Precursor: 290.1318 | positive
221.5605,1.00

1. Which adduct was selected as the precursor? [M+H-H2O]+
2. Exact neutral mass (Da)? 307.1354
3. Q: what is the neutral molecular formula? C15H21N3O2S
4. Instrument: Orbitrap ID-X
5. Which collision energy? NCE 20
